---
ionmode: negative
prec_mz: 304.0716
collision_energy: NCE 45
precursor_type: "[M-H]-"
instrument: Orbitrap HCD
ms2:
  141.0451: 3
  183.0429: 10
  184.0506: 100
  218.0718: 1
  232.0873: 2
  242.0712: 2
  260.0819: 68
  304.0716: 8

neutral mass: 305.0800
formula: C17H11N3O3
fragments: 260.0819 C16H10N3O-, 184.0506 C10H6N3O-, 183.0429 C10H5N3O-
rdbe: 14
smiles: O=C(O)c1cccc(Nc2ncnc3c2oc2ccccc23)c1
